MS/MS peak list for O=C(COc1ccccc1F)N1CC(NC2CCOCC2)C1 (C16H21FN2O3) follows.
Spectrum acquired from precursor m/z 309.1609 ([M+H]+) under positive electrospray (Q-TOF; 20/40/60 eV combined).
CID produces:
+++ (> 30 %):
140.108 [C8H14NO+]
++ (5–30 %):
67.055 [C5H7+],96.081 [C6H10N+],97.045 [C6H6F+],125.040 [C7H6FO+],134.060 [C8H8NO+],190.087,225.104 [C11H14FN2O2+],256.145,281.130 [C14H18FN2O3+],309.161 [C16H22FN2O3+]
CCS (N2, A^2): 171.1
